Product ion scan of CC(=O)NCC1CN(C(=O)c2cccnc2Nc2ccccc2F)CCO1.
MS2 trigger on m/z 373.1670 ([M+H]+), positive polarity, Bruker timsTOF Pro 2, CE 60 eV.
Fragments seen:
#Product m/z | rel_int [%] | Annotation
215.0624 | 100 | C12H8FN2O+
214.0543 | 5 | C12H7FN2O+
195.0562 | 14 | 
188.0518 | 3 | 
187.0676 | 10 | C11H8FN2+
186.0596 | 10 | C11H7FN2+
168.0457 | 3 | 
167.0612 | 45 | 
166.0535 | 5 | 
140.0500 | 25 | 
95.0300 | 2 | C6H4F+
78.0340 | 7 | C5H4N+
CCS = 183.9
